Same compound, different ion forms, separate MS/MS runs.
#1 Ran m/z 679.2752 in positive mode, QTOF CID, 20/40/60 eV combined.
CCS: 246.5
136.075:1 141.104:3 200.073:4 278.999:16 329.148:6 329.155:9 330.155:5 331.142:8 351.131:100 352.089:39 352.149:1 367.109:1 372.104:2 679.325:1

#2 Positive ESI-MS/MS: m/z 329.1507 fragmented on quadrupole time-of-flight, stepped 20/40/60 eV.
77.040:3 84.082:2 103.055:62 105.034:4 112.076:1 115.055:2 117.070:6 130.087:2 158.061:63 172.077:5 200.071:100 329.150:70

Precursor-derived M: 328.1430 from 679.2752 as [2M+Na]+; 328.1434 from 329.1507 as [M+H]+.
1. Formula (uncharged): C18H20N2O4
2. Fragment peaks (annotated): from the [2M+Na]+ precursor, 351.131 C18H20N2NaO4+
3. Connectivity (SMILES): c1ccc(-c2cnc(CCC(=O)N3CCC(C)(C(=O)O)C3)o2)cc1
